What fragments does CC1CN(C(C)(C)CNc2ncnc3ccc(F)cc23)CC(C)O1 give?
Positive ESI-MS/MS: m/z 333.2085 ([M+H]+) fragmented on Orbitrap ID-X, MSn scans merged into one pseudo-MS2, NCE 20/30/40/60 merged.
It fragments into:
55.054 = 29 / 72.081 = 3 / 98.096 = 2 / 116.107 = 3 / 147.035 = 3 / 163.067 = 2 / 164.062 = 9 / 170.154 = 12 / 176.062 = 3 / 177.082 = 5 / 218.109 = 100 / 333.208 = 24
